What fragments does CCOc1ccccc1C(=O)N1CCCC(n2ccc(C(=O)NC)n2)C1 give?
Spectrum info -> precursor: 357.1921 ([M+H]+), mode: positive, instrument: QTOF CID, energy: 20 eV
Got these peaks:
121.030 2
121.065 11
149.061 100
232.134 11
357.193 41
